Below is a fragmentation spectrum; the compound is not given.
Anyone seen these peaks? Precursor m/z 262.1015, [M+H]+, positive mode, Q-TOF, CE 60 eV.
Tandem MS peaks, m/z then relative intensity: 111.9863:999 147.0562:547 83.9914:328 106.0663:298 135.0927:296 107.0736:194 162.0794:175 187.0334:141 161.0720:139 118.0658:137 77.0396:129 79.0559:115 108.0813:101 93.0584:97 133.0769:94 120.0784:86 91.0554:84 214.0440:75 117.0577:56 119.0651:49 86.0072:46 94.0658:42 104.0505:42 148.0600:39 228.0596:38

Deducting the [M+H]+ adduct from the precursor gives 262.1015 - 1.0073 = 261.0942 Da.
Against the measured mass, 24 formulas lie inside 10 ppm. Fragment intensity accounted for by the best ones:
C10H16FN3O2S -1.9 ppm, 78%
C13H15N3OS +2.5 ppm, 92%
C11H20NO2PS -3.9 ppm, 61%
C7H17F2N3O3S -6.3 ppm, 65%
C5H11F4N7O -7.3 ppm, 59%
C13H15N3OS (+2.5 ppm, RDBE 8) gives the best fit to the product ions.
Diagnostic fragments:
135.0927 C8H11N2+, loss of C5H5NOS
111.9863 C4H2NOS+, loss of C9H14N2
107.0736 C7H9N+, loss of C6H7N2OS
106.0663 C7H8N+, loss of C6H8N2OS
83.9914 C3H2NS+, loss of C10H14N2O
Pieces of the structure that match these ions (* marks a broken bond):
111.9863 *C(=O)c1cscn1
107.0736 *Nc1cccc(*)c1C
106.0663 *Nc1cccc(*)c1C
83.9914 *c1cscn1
Our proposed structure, N(C)(C)c1cccc(NC(=O)c2cscn2)c1C, matches the formula C13H15N3OS.
